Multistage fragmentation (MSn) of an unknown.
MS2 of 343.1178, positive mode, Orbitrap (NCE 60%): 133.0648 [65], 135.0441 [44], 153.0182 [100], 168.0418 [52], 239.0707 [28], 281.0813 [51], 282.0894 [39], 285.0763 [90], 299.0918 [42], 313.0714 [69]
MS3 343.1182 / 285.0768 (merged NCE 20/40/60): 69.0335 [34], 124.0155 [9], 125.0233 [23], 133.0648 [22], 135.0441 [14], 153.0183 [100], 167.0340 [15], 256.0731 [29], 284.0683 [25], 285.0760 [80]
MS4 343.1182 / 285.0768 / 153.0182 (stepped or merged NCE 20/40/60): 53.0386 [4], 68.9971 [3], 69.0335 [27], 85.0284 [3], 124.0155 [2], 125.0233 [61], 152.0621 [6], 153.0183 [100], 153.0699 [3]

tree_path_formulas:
C19H19O6+, minus C3H6O gives C16H13O5+
Adduct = [M+H]+
Formula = C19H18O6
Class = Flavonoids / O-methylated flavonoids
Name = Scutellarein tetramethyl ether
Smiles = COc1ccc(-c2cc(=O)c3c(OC)c(OC)c(OC)cc3o2)cc1
